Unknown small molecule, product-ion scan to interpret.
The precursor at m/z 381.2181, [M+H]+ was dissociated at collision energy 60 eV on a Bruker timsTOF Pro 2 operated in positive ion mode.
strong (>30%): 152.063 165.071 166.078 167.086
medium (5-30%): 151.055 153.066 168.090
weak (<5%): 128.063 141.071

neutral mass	380.2100
precursor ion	C23H29N2O3+
fragments	167.086 C13H11+, 165.071 C13H9+
formula	C23H28N2O3
smiles	COC(=O)C1CCN(C(=O)CN(C)C(c2ccccc2)c2ccccc2)CC1
